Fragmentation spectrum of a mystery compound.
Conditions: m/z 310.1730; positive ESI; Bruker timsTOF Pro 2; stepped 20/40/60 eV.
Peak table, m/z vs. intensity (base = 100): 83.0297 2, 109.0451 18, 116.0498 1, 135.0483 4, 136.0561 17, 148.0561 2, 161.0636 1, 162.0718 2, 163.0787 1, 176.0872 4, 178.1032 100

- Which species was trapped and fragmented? [M+H]+
- Predicted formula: C16H21F2N3O
- Name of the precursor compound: (2S,4R)-4-fluoro-1-{[2-fluoro-6-(pyrrolidin-1-yl)phenyl]methyl}pyrrolidine-2-carboxamide
- What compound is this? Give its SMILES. C1C(F)CC(C(N)=O)N1Cc1c(F)cccc1N1CCCC1
